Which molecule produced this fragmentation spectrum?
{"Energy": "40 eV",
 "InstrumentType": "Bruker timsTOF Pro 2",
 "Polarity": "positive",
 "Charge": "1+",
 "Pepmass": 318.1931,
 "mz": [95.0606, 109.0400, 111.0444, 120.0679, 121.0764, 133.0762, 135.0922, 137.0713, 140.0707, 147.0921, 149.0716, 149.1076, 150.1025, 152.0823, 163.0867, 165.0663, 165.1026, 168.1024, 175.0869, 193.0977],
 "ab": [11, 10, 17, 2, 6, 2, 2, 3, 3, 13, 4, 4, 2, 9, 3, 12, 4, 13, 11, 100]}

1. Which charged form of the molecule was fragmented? [M+H]+
2. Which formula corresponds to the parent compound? C16H23N5O2
3. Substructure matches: amide; imidazole; pyrazole
4. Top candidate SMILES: CN(CCn1cccn1)C(=O)C1CCCOC1c1nccn1C
5. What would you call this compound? (2R,3R)-N-methyl-2-(1-methyl-1H-imidazol-2-yl)-N-[2-(1H-pyrazol-1-yl)ethyl]oxane-3-carboxamide
